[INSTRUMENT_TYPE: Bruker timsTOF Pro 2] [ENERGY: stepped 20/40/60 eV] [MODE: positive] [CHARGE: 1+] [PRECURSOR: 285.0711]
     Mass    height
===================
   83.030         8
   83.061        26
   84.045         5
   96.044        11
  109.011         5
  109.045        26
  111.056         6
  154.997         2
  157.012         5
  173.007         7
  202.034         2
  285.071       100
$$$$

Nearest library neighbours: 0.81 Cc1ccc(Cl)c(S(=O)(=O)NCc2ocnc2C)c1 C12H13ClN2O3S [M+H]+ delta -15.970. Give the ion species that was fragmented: [M+H]+. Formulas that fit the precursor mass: C12H13FN2O3S (+2.6 ppm), C10H18FO4PS (-3.2 ppm), C8H12F3N4O2P (-4.1 ppm), C7H14ClFN6OS (+5.6 ppm), C14H11F3O3 (-7.8 ppm); 46 CHNOPSFCl formulas within 10 ppm. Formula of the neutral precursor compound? C12H13FN2O3S. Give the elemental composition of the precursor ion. C12H14FN2O3S+. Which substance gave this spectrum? 3-fluoro-2-methyl-N-[(4-methyl-1,3-oxazol-5-yl)methyl]benzene-1-sulfonamide. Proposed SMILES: Cc1ncoc1CNS(=O)(=O)c1cccc(F)c1C.
